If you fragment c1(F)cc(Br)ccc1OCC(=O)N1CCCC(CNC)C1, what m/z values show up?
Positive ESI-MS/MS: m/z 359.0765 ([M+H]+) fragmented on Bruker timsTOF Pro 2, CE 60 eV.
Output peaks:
+++, > 30 %: m/z 202.9509; 96.0375; 124.0327; 82.0658; 172.9400; 84.0811; 70.0658; 112.0765
CCS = 173.7
